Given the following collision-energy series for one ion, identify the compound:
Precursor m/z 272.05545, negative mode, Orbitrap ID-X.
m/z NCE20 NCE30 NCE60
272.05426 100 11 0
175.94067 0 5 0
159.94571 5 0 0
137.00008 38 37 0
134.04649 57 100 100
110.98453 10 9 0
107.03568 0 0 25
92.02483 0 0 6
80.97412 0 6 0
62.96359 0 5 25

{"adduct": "[M-H]-", "fragments": "62.96359 O2P-", "formula": "C8H12N5O4P", "class": "Organoheterocyclic compounds > Imidazopyrimidines > Purines and purine derivatives", "name": "Adefovir", "smiles": "Nc1ncnc2c1ncn2CCOCP(=O)(O)O"}
